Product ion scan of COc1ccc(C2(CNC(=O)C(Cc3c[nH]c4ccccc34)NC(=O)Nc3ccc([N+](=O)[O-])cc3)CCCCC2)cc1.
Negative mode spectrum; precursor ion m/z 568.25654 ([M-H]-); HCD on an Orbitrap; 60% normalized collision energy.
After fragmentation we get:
- >30%: 137.03519, 301.15448
- 5-30%: 111.01956, 300.14679, 107.03712
- <5%: 142.06566
